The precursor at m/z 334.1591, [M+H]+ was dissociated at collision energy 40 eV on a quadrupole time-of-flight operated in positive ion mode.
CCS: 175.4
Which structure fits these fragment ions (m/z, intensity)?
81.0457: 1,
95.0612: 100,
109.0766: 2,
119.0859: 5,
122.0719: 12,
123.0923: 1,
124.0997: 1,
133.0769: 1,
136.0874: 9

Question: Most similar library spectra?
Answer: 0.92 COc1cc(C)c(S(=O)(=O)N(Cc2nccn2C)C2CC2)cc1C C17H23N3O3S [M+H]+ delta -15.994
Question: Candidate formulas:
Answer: C17H23N3O2S (+2.2 ppm), C11H25F2N3O4S (-4.7 ppm), C19H21F2NO2 (-6.6 ppm); 47 CHNOPSFCl formulas within 10 ppm
Question: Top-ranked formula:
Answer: C17H23N3O2S
Question: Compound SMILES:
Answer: Cc1cc(C)c(S(=O)(=O)N(Cc2nccn2C)C2CC2)c(C)c1
